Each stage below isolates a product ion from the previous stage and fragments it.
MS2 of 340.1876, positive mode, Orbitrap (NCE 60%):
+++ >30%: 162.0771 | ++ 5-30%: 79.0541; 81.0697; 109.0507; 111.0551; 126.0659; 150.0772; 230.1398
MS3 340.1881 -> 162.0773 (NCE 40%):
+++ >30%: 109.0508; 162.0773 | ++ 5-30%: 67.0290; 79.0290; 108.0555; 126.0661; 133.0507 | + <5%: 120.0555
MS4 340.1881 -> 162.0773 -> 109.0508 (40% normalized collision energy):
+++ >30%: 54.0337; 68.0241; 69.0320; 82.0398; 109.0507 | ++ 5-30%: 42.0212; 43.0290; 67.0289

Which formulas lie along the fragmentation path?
C17H22N7O+ -(C10H14N2O)-> C7H8N5+ -(C3H3N)-> C4H5N4+
1. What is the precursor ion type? [M+H]+
2. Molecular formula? C17H21N7O
3. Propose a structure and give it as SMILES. n1cnc(OCC2CCN(c3cc(C)nc4ncnn34)CC2)cc1C
